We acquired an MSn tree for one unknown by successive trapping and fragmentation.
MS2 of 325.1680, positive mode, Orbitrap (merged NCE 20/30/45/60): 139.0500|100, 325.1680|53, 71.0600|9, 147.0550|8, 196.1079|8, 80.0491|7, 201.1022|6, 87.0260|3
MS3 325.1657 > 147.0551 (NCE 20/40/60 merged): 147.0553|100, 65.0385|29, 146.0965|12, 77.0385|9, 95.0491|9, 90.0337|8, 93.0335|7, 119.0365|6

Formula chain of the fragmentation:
C15H25N4O2S+ -(C7H18N2OS)-> C8H7N2O+
- What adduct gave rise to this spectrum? [M+H]+
- What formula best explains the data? C15H24N4O2S
- SMILES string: COc1nn(C)cc1C(=O)N1CCCN(C2CCSC2)CC1
